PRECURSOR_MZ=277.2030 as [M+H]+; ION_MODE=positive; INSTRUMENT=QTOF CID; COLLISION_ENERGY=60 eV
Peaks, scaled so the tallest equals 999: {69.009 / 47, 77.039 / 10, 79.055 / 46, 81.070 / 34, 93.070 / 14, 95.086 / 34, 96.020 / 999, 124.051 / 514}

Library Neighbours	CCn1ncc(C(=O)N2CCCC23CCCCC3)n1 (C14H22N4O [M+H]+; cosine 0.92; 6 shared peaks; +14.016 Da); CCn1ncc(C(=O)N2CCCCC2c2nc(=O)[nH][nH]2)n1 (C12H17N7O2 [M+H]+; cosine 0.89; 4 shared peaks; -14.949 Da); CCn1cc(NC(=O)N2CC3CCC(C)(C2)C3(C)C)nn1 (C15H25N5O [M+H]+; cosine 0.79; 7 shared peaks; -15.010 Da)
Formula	C15H24N4O
Smiles	CCn1ncc(C(=O)N2CCCC2C2CCCCC2)n1
